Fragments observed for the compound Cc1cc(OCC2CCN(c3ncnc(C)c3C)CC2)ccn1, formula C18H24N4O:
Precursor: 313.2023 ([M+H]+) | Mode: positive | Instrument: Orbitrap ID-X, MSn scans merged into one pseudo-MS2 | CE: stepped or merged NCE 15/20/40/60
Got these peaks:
**S [above 30% of base peak]** 136.0867 [C7H10N3+], 204.1495 [C12H18N3+]
**M [5-30%]** 53.0385 [C4H5+], 66.0337 [C4H4N+], 150.1022 [C8H12N3+]
**W [below 5%]** 41.0386 [C3H5+], 69.0696 [C5H9+], 80.0493 [C5H6N+], 107.0602 [C6H7N2+], 110.0596 [C6H8NO+], 176.1181 [C10H14N3+], 313.2026 [C18H25N4O+]
